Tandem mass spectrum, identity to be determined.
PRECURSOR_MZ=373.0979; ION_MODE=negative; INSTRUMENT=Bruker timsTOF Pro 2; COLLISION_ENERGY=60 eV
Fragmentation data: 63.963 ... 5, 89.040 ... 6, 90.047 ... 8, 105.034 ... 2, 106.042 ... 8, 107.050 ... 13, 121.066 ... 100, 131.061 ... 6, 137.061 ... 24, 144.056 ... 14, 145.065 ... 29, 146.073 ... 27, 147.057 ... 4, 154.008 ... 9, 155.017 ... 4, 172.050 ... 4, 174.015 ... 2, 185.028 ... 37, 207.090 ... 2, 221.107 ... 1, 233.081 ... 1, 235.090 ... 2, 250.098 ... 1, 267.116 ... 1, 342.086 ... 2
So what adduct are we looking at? [M-H]-. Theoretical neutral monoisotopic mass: 374.1049. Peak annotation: 185.028 C8H9O3S-, 146.073 C8H8N3-, 144.056 C8H6N3-, 121.066 C8H9O-, 107.050 C7H7O-, 90.047 C7H6-, 89.040 C7H5-, 63.963 O2S-. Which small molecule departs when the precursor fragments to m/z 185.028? C9H8N4O. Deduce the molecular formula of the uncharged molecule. C17H18N4O4S. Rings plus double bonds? 11. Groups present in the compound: methoxy; aniline nitrogen; sulfonamide; benzene ring. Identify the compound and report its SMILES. COCc1cccc(S(=O)(=O)Nc2cccc(-n3cn[nH]c3=O)c2C)c1.
